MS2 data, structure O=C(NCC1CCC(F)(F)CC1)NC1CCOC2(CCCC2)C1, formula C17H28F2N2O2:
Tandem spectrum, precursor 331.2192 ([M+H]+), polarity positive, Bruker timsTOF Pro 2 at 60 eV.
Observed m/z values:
m/e	I	assignment
65.0394	2
67.0550	32	C5H7+
73.0453	3	C4H6F+
74.0606	16	C3H8NO+
77.0391	81	C6H5+
79.0549	62
81.0706	3	C6H9+
85.0454	5	C5H6F+
85.0652	2	C5H9O+
91.0546	52	C7H7+
93.0703	100	C7H9+
95.0859	69	C7H11+
103.0540	2
105.0703	4	C8H9+
109.1014	5	C8H13+
110.0969	21	C7H12N+
111.0611	2
113.0766	38	C7H10F+
121.1018	8
130.1027	17	C7H13FN+
